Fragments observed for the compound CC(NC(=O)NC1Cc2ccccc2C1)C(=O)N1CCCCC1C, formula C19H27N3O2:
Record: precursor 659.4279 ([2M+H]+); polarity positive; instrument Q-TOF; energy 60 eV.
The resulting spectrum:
83.087 (2, C6H11+), 100.113 (66, C6H14N+), 115.051 (7, C4H7N2O2+), 127.051 (3, C5H7N2O2+), 171.151 (100, C9H19N2O+), 197.130 (39, C10H17N2O2+)
Ion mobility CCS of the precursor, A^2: 252.0
